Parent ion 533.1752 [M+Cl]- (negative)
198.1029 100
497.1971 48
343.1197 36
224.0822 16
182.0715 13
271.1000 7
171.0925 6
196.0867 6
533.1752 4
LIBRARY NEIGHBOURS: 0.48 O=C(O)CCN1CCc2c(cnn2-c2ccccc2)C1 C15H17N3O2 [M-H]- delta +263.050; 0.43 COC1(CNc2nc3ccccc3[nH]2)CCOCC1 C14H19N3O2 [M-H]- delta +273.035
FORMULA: C32H26N4O2
FRAGMENTS: 497.1971 C32H25N4O2-, 343.1197 C20H15N4O2-, 224.0822 C13H10N3O-, 198.1029 C12H12N3-, 182.0715 C11H8N3-, 171.0925 C11H11N2-
CLASS: Benzenoids > Benzene and substituted derivatives > Anilides
SMILES: n1c(C)[nH]c2c1-c1ccccc1N(C(=O)c1ccc(NC(=O)c3ccccc3-c3ccccc3)cc1)CC2
NAME: Conivaptan
INSTRUMENT: Orbitrap ID-X, MSn scans merged into one pseudo-MS2
COLLISION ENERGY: merged NCE 15/20/40/60
